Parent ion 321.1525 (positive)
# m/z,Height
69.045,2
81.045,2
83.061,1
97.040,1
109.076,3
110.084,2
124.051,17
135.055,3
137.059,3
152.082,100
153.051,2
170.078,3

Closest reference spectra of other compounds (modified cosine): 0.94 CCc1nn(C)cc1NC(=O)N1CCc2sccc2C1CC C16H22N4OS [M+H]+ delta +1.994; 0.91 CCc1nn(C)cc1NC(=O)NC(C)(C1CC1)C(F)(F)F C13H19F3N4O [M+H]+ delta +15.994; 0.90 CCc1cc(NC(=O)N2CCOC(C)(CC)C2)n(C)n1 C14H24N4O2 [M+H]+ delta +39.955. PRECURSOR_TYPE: [M+H]+. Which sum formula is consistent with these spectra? C16H18F2N4O. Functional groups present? urea, benzene ring, pyrazole, aryl fluoride. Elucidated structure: CCc1nn(C)cc1NC(=O)N1CCc2c(F)ccc(F)c2C1. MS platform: Bruker timsTOF Pro 2. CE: 40 eV. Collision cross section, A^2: 180.4.
